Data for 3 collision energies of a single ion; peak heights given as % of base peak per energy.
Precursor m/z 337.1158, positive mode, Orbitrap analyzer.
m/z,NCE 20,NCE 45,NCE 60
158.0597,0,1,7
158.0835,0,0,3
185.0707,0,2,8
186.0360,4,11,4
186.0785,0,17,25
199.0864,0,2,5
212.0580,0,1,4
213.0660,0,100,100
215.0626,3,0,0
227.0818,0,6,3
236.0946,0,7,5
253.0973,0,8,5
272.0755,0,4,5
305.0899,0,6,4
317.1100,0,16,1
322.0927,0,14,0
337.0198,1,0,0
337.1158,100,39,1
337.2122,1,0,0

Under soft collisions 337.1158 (C17H16F3N2O2+) leads; under hard collisions 213.0660 (C12H9N2O2+) leads.
How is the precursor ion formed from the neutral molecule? [M+H]+
Deduce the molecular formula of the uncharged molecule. C17H15F3N2O2
In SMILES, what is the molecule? COc1ccc(-c2cccnc2)cc1NC(=O)C1(C(F)(F)F)CC1
